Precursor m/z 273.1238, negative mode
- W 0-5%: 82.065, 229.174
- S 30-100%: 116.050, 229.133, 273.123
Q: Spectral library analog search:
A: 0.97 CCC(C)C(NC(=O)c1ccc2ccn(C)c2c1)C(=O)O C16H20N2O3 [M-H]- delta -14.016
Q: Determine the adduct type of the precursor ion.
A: [M-H]-
Q: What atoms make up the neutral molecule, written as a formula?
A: C15H18N2O3
Q: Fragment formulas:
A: 229.133 C14H17N2O-; 116.050 C8H6N-
Q: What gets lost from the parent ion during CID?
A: CO2 (carbon dioxide) to 229.133
Q: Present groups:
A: carboxylic acid; amide; benzene ring; indole
Q: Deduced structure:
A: CCCCC(NC(=O)c1cc2ccccc2[nH]1)C(=O)O
Q: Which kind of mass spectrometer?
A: Orbitrap ID-X
Q: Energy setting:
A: NCE 20%
